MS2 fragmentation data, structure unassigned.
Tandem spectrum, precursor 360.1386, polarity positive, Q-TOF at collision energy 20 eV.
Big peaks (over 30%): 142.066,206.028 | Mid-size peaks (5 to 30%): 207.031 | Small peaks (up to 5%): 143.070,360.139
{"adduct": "[M+H]+", "formula": "C18H21N3O3S", "smiles": "O=C1CN(S(=O)(=O)Cc2cccc3cccnc23)C2CCCCC2N1"}
